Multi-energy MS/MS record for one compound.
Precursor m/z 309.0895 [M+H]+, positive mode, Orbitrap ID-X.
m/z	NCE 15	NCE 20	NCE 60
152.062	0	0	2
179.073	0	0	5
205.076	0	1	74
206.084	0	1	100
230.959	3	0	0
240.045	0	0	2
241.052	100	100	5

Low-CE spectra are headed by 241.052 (C14H10ClN2+); high-CE spectra are headed by 206.084 (C14H10N2+).
{"fragments": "241.052 C14H10ClN2+, 206.084 C14H10N2+, 205.076 C14H9N2+", "formula": "C17H13ClN4", "smiles": "Clc1cccc(C(c2ccc3nc[nH]c3c2)n2ccnc2)c1", "name": "Liarozole"}
